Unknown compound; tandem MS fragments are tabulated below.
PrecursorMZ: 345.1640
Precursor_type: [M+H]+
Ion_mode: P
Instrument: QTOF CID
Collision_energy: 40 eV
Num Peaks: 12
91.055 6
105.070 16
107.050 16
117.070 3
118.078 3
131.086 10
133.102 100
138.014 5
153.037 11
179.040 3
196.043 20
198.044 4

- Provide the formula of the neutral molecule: C19H24N2O2S
- Substructures: urea, benzene ring
- Structure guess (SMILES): Cc1cccc(C(C)NC(=O)NCc2ccc(S(C)=O)cc2)c1C
